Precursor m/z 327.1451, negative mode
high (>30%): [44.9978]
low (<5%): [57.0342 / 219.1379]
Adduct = [M+HCOO]-
Candidate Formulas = C15H22O5 (+0.6 ppm), C9H15FN10 (+1.3 ppm), C13H24F2O2S (+1.4 ppm); 10 CHNOPSFCl formulas within 5 ppm
Formula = C15H22O5
Fragments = 44.9978 CHO2-
Class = Lipids and lipid-like molecules > Prenol lipids > Terpene lactones
Name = Lactarorufin B
Smiles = C1C2C(CC1(C)CO)C(O)C1=C(CC2(C)O)C(=O)OC1
Reported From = Lactarius rufus, Lactarius aurantiacus
Instrument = Orbitrap ID-X
Collision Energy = NCE 60%
